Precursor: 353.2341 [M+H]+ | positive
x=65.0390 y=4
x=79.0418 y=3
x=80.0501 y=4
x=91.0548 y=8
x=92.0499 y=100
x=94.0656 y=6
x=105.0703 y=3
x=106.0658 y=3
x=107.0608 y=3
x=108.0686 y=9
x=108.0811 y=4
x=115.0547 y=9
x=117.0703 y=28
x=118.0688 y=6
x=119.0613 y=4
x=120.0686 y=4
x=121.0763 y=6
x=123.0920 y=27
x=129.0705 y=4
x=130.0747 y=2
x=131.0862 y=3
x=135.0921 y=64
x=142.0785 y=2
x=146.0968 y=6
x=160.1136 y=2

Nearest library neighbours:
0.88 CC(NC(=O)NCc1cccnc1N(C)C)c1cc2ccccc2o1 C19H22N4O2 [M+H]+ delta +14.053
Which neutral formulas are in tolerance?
C21H28N4O (+1.5 ppm), C16H34FN2O3P (-6.5 ppm), C17H34ClFN2O2 (-7.0 ppm), C14H33N4O4P (+8.2 ppm); 27 CHNOPSFCl formulas within 10 ppm
Determine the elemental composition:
C21H28N4O
Note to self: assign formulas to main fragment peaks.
146.0968 C10H12N+, 135.0921 C8H11N2+, 123.0920 C7H11N2+, 117.0703 C9H9+, 115.0547 C9H7+, 108.0686 C6H8N2+, 92.0499 C6H6N+, 91.0548 C7H7+
Which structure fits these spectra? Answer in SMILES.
CN(C)c1ncccc1CNC(=O)N1CCc2ccccc2C(C)(C)C1
Can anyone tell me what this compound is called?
N-{[2-(dimethylamino)pyridin-3-yl]methyl}-1,1-dimethyl-2,3,4,5-tetrahydro-1H-3-benzazepine-3-carboxamide
Which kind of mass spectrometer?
Bruker timsTOF Pro 2
Energy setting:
60 eV
CCS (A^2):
186.7
